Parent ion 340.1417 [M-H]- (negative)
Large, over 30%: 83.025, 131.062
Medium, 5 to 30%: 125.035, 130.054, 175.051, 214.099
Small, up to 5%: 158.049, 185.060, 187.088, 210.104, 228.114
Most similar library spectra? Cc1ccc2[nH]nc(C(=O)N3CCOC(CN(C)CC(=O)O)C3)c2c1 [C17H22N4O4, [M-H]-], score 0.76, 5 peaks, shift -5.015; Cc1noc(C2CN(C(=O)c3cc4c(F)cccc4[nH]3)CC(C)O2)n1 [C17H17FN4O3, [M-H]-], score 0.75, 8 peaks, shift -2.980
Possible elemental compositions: C9H21ClFN9O2 (-0.3 ppm), C17H19N5O3 (+0.5 ppm), C14H20FN5O4 (-2.8 ppm); 43 CHNOPSFCl formulas within 10 ppm
What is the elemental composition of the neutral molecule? C17H19N5O3
Elemental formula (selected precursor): C17H18N5O3-
Major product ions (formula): 214.099 C12H12N3O-; 131.062 C8H7N2-; 83.025 C3H3N2O-
Give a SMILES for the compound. Cc1cc(C(=O)N2CC(C)OC(c3nnc(C)o3)C2)c2n[nH]cc2c1
Instrument: Bruker timsTOF Pro 2
Collision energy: 40 eV
CCS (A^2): 186.6
